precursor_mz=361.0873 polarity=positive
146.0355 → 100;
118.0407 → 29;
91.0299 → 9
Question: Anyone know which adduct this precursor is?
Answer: [M+H]+
Question: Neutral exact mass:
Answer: 360.0789
Question: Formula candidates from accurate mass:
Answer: C14H14F6O4 (+1.1 ppm), C8H18F5N4O2PS (-2.2 ppm), C9H18ClF5N4OS (-2.7 ppm), C17H14ClFN4O2 (+3.0 ppm), C11H19Cl2FN4O4 (+9.1 ppm); 133 CHNOPSFCl formulas within 10 ppm
Question: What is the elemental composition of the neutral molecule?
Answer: C17H14ClFN4O2
Question: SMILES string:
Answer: O=C(c1cnn2cccnc12)N1CCOC(c2ccc(F)cc2Cl)C1
Question: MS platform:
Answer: Bruker timsTOF Pro 2
Question: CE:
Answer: 60 eV
Question: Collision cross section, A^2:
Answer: 178.2
